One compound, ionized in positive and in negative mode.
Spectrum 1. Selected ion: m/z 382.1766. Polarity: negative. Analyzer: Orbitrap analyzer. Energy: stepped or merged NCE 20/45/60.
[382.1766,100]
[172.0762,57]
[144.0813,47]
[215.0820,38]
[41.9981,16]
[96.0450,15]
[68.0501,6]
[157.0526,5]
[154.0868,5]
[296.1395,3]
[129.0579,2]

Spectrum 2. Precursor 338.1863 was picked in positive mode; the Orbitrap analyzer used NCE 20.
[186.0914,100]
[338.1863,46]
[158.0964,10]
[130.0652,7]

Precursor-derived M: 337.1784 from 382.1766 as [M+HCOO]-; 337.1790 from 338.1863 as [M+H]+.
1. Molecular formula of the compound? C20H23N3O2
2. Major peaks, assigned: from the [M+HCOO]- precursor, 215.0820 C12H11N2O2-, 172.0762 C11H10NO-, 144.0813 C10H10N-, 96.0450 C5H6NO-, 41.9981 CNO-
3. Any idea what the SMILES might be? CN(CCCc1cc(-c2ccccc2)no1)C(=O)C1(C#N)CCCC1
